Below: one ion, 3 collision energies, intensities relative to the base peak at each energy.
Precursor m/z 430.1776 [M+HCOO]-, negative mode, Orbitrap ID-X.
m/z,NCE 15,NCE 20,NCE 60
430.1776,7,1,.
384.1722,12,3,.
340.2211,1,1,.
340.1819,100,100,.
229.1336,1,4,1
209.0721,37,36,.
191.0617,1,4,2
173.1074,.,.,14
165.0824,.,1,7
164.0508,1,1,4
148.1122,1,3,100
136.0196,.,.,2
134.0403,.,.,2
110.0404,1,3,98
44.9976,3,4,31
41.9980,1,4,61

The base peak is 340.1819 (C20H23FN3O-) when the collision energy is low and 148.1122 (C10H14N-) when it is high.
Fragments	384.1722 C21H23FN3O3-, 340.1819 C20H23FN3O-, 173.1074 C11H13N2-, 148.1122 C10H14N-, 110.0404 C6H5FN-, 44.9976 CHO2-, 41.9980 CNO-
Formula	C21H24FN3O3
Smiles	CC(C)(C)c1ccc(NC(=O)NCC2CN(c3ccc(F)cc3)C(=O)O2)cc1
